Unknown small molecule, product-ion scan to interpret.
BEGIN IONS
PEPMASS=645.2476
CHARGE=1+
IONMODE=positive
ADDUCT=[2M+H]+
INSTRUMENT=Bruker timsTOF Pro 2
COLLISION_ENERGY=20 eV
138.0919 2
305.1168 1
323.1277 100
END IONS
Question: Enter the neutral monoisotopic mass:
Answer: 322.1197
Question: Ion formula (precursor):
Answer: C30H39Cl2N8O4+
Question: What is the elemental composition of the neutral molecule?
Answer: C15H19ClN4O2
Question: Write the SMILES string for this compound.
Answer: C1CC1c1n[nH]c(C(=O)NC2CCC(=O)NC2C2CC2)c1Cl
